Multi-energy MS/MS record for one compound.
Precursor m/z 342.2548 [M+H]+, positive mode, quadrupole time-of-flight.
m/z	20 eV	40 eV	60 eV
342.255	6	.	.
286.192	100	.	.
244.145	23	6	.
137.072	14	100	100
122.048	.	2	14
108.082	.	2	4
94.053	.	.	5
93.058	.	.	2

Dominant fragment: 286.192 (C17H24N3O+) at low energy, 137.072 (C7H9N2O+) at high energy.
fragments	286.192 C17H24N3O+; 244.145 C14H18N3O+; 137.072 C7H9N2O+
formula	C21H31N3O
name	1-tert-butyl-N-[2-methyl-6-(propan-2-yl)phenyl]-5-(propan-2-yl)-1H-pyrazole-3-carboxamide
smiles	Cc1cccc(C(C)C)c1NC(=O)c1cc(C(C)C)n(C(C)(C)C)n1
